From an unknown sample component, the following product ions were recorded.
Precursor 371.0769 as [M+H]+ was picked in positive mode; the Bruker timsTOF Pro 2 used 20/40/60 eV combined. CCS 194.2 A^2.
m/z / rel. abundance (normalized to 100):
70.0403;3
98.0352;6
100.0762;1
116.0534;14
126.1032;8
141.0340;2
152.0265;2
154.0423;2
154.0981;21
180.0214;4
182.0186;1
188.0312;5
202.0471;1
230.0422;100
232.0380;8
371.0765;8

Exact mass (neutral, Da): 370.0689
PRECURSOR_FORMULA: C15H20ClN4OS2+
Anyone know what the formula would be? C15H19ClN4OS2
Hydrogen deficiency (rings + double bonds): 8
Predicted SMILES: Cc1ccc(NC(=O)CSc2nnc(NCC(C)C)s2)c(Cl)c1
